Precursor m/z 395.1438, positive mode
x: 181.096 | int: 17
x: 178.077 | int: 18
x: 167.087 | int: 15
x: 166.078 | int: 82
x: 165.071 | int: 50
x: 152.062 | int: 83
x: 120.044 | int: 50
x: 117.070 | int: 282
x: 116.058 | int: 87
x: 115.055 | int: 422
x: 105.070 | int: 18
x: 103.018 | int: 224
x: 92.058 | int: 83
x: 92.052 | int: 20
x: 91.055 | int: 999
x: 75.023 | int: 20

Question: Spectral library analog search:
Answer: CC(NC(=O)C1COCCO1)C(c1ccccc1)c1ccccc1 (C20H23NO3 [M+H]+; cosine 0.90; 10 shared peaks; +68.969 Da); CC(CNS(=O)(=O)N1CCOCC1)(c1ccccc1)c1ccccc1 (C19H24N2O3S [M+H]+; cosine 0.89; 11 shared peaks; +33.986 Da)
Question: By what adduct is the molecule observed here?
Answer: [M+H]+
Question: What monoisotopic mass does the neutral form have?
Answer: 394.1351
Question: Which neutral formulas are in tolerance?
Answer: C14H30Cl2FN2O3P (+2.6 ppm), C22H22N2O3S (+3.6 ppm), C12H24ClN8O3P (-8.2 ppm); 152 CHNOPSFCl formulas within 10 ppm
Question: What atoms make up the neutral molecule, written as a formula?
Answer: C22H22N2O3S
Question: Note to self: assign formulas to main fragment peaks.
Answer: 166.078 C13H10+; 165.071 C13H9+; 117.070 C9H9+; 115.055 C9H7+; 103.018 C7H3O+
Question: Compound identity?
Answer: 4-[(2,2-diphenylpropyl)sulfamoyl]benzamide
Question: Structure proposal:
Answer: CC(CNS(=O)(=O)c1ccc(C(N)=O)cc1)(c1ccccc1)c1ccccc1
Question: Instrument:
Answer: Bruker timsTOF Pro 2
Question: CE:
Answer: 60 eV
Question: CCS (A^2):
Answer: 198.0
